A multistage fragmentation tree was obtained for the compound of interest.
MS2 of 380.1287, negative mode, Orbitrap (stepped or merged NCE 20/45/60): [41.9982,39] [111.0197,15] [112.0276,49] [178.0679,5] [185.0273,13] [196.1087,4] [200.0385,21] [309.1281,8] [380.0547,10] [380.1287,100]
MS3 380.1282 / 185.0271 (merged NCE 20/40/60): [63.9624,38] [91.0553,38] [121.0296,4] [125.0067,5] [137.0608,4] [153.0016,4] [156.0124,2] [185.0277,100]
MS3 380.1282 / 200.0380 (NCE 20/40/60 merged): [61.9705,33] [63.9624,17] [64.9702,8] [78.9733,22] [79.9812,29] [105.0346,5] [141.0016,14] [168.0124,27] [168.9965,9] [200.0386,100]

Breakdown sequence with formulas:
C17H22N3O5S-, minus C9H13N3O2 gives C8H9O3S-
C17H22N3O5S-, minus C9H12N2O2 gives C8H10NO3S-
Determine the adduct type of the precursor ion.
[M-H]-
Anyone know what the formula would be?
C17H23N3O5S
Output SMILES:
COCc1ccccc1S(=O)(=O)N1CCC(C2(C)NC(=O)NC2=O)CC1
